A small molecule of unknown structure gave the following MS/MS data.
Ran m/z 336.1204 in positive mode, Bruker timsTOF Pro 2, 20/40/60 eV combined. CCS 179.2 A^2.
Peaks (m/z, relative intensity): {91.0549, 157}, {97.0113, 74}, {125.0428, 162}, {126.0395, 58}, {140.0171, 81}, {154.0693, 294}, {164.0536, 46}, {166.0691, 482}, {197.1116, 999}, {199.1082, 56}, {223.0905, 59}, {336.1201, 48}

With [M+H]+ as the ion type, we get M = 336.1204 - 1.0073 = 335.1131.
66 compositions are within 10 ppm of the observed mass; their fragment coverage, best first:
C12H18FN3O7 +0.7 ppm, 100%
C16H21N3OS2 +1.5 ppm, 100%
C11H16F3N7S -2.6 ppm, 100%
C15H17N3O6 +4.1 ppm, 100%
No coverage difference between C16H21N3OS2 and C15H17N3O6 was observed; formula = C16H21N3OS2 (+1.5 ppm, RDBE 8).
Subformula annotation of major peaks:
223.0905 C11H15N2OS+, loss of C5H7NS
197.1116 C10H17N2S+, loss of C6H5NOS
166.0691 C9H12NS+, loss of C7H10N2OS
164.0536 C9H10NS+, loss of C7H12N2OS
154.0693 C8H12NS+, loss of C8H10N2OS
140.0171 C6H6NOS+, loss of C10H16N2S
125.0428 C7H9S+, loss of C9H13N3OS
97.0113 C5H5S+, loss of C11H17N3OS
Suggested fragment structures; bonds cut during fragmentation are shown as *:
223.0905 *C(=O)N(C)CC1CCCc2sc(C)nc21
197.1116 *N(C)CC1CCCc2sc(C)nc21
166.0691 *CC1CCCc2sc(C)nc21
164.0536 *CC1CCCc2sc(C)nc21
Identification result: 3-methyl-3-[(2-methyl-4,5,6,7-tetrahydro-1,3-benzothiazol-4-yl)methyl]-1-(4-methylthiophen-3-yl)urea (C16H21N3OS2) with SMILES Cc1nc2c(s1)CCCC2CN(C)C(=O)Nc1cscc1C.
Chiral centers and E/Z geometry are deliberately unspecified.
